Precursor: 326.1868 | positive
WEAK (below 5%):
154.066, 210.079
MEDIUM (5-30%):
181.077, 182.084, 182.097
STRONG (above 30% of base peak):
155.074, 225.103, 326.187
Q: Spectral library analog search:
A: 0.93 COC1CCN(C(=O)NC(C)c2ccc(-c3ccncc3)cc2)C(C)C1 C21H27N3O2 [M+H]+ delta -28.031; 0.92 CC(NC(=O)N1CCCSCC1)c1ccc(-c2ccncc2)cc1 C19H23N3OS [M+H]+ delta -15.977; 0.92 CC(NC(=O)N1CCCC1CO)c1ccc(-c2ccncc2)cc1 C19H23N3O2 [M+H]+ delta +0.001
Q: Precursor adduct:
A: [M+H]+
Q: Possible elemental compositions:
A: C10H25FN7O2P (+1.2 ppm), C19H23N3O2 (+1.5 ppm), C12H28N3O5P (+8.8 ppm); 27 CHNOPSFCl formulas within 10 ppm
Q: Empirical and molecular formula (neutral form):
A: C19H23N3O2
Q: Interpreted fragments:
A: 225.103 C14H13N2O+; 182.097 C13H12N+; 182.084 C12H10N2+; 181.077 C12H9N2+; 155.074 C11H9N+
Q: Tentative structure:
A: c1cnccc1-c1ccc(C(C)NC(=O)N(CCO)C2CC2)cc1
Q: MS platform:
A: Bruker timsTOF Pro 2
Q: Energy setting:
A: 20/40/60 eV combined
Q: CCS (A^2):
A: 187.7
